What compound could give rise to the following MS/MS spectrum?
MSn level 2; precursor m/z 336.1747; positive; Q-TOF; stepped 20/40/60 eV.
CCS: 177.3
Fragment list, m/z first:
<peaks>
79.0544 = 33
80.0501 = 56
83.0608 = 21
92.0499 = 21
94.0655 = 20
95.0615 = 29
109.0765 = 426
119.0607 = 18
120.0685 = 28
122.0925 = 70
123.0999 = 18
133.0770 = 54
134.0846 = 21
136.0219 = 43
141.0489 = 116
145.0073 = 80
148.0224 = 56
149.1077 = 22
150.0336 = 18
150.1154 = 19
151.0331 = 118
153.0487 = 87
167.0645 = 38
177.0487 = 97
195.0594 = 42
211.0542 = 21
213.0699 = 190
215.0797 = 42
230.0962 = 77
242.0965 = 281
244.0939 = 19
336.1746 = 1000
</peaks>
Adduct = [M+H]+
Formula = C17H25N3O2S
Groups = sulfonamide, pyrazole
Smiles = C1C2C3CCC(C3)C2N1S(=O)(=O)c1cn(C)nc1C1CCCC1
